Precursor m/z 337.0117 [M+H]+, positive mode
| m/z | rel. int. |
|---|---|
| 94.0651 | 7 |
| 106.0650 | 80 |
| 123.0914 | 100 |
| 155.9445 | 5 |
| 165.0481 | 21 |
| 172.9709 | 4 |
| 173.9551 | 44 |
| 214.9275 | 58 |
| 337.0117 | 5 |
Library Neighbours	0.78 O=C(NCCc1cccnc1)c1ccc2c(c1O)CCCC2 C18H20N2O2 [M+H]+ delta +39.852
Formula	C13H13BrN4S
Fragments	214.9275 C6H4BrN2S+; 165.0481 C8H9N2S+; 155.9445 C5H3BrN+; 106.0650 C7H8N+; 94.0651 C6H8N+
Groups	thiol; pyridine; aryl bromide
Smiles	SC(=NCCc1ccccn1)Nc1ccc(Br)cn1
Instrument	Orbitrap ID-X
Collision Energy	NCE 15/20/60 merged
